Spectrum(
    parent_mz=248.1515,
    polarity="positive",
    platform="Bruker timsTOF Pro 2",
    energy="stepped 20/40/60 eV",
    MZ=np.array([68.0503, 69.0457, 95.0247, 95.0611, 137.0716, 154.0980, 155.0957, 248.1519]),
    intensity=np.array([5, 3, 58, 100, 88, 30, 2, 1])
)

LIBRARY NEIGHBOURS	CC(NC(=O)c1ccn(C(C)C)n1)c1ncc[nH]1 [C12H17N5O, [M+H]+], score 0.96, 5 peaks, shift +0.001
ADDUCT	[M+H]+
CANDIDATE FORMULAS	C12H17N5O (+3.7 ppm), C12H25NS2 (+5.6 ppm), C9H21N5OS (-9.9 ppm); 8 CHNOPSFCl formulas within 10 ppm
FORMULA	C12H17N5O
SMILES	CC(NC(=O)c1ccn(C(C)C)n1)c1cc[nH]n1
NAME	1-(propan-2-yl)-N-[1-(1H-pyrazol-3-yl)ethyl]-1H-pyrazole-3-carboxamide
